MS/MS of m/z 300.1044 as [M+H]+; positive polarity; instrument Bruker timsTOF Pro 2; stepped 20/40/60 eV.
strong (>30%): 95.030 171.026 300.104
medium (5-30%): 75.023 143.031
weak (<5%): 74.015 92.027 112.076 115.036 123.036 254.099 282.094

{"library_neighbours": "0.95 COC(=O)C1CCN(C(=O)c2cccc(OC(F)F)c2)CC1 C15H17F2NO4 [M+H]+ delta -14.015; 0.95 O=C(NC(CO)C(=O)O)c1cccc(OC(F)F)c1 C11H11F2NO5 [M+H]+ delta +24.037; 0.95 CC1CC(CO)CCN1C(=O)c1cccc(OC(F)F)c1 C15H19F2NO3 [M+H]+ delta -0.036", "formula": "C14H15F2NO4", "rdbe": "7", "smiles": "O=C(O)C1CCN(C(=O)c2cccc(OC(F)F)c2)CC1"}
